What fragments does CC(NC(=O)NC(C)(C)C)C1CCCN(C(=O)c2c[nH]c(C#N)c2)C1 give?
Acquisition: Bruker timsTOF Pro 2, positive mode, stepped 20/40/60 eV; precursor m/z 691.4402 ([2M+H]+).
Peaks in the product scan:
74.096 (4.4)
112.113 (15.5)
155.118 (8.7)
162.066 (2.7)
230.129 (51.5)
247.155 (92.3)
273.134 (45.2)
346.224 (100.0)
CCS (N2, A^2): 268.7
